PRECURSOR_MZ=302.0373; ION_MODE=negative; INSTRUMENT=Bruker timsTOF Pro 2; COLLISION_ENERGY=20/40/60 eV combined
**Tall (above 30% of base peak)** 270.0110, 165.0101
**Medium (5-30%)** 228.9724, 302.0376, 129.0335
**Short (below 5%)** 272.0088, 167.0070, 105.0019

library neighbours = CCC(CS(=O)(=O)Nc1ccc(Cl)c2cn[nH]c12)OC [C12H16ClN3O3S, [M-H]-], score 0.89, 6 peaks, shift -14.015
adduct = [M-H]-
neutral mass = 303.0444
candidate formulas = C11H14ClN3O3S (+0.5 ppm), C10H16Cl2FNO4 (+1.8 ppm), C12H15ClNO4P (+6.1 ppm), C8H13Cl2F2N5O (-6.4 ppm), C13H12ClF2NO3 (-9.2 ppm); 56 CHNOPSFCl formulas within 10 ppm
formula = C11H14ClN3O3S
smiles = COC(C)CS(=O)(=O)Nc1cc(Cl)cc2cn[nH]c12
